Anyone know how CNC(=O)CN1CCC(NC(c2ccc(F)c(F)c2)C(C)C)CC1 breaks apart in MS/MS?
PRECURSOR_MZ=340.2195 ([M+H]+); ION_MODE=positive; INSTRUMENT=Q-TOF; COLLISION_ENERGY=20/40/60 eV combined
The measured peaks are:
84.0812 5
96.0815 28
101.0199 3
101.0718 8
124.0765 3
127.0363 100
141.0520 6
155.1189 33
169.0830 18
172.1452 22
340.2202 51
CCS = 176.9
